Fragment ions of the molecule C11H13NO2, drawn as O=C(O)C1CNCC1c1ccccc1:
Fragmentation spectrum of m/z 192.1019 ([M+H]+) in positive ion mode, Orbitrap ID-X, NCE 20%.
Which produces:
# Intense [over 30%]
145.0648 [C10H9O+] 174.0914 [C11H12NO+] 192.1019 [C11H14NO2+]
# Moderate [5 to 30%]
129.0698 [C10H9+]
# Faint [up to 5%]
117.0699 [C9H9+] 131.0855 [C10H11+] 146.0964 [C10H12N+] 156.0808 [C11H10N+] 157.0648 [C11H9O+]
